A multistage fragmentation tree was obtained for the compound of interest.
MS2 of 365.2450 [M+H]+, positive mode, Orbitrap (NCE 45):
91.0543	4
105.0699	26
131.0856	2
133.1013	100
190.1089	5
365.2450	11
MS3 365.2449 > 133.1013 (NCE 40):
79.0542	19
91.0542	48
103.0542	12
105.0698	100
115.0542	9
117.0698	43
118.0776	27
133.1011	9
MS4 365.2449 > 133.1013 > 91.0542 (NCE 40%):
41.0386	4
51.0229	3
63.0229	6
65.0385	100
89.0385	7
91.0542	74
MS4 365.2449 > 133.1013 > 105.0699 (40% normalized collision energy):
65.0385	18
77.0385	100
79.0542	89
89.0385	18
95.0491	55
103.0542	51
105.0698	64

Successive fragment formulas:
C21H29N6+ -(C11H16N6)-> C10H13+ -(C3H6)-> C7H7+
C21H29N6+ -(C11H16N6)-> C10H13+ -(C2H4)-> C8H9+
- Identify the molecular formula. C21H28N6
- Which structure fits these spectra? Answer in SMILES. CCc1nnc2cc(N3CCN(Cc4ccc(C(C)C)cc4)CC3)cnn12
